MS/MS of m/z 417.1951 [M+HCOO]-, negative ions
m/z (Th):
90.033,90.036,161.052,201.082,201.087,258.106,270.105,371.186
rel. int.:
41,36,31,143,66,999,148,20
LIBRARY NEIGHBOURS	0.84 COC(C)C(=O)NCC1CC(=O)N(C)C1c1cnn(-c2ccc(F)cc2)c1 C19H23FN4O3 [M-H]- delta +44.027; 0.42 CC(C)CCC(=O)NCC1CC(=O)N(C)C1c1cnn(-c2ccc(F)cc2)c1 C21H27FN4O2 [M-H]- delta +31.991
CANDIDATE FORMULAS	C20H25FN4O2 (+2.0 ppm), C15H34ClN2O4P (+6.5 ppm), C15H28N6O3S (+6.8 ppm); 63 CHNOPSFCl formulas within 10 ppm
FORMULA	C20H25FN4O2
SMILES	CN1C(=O)CC(CNC(=O)C(C)(C)C)C1c1cnn(-c2ccc(F)cc2)c1
INSTRUMENT	Bruker timsTOF Pro 2
COLLISION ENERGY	40 eV
CCS	200.1
